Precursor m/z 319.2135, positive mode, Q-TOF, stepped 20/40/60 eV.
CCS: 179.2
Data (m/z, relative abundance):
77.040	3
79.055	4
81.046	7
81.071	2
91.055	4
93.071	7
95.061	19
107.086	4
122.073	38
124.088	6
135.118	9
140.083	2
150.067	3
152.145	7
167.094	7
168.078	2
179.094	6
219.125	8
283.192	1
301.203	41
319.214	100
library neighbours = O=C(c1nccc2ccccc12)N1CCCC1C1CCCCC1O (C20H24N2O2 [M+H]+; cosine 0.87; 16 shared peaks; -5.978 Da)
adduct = [M+H]+
formula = C17H26N4O2
fragments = 301.203 C17H25N4O+; 219.125 C11H15N4O+; 135.118 C10H15+; 122.073 C6H8N3+; 95.061 C5H7N2+
smiles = OC1CCCCC1C1CCCN1C(=O)c1cc(C)nc(NC)n1
